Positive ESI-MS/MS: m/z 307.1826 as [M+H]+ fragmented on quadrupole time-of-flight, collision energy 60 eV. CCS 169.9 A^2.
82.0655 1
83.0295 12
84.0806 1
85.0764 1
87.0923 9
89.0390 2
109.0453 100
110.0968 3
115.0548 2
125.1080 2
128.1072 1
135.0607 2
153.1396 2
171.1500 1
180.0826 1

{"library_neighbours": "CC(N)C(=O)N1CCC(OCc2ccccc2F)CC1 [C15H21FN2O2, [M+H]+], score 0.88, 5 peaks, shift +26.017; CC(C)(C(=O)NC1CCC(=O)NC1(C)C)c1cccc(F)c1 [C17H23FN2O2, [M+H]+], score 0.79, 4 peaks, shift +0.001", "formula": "C17H23FN2O2", "rdbe": "7", "smiles": "C(=O)(Cc1cccc(F)c1)N1CCN(C2CCCC2O)CC1"}
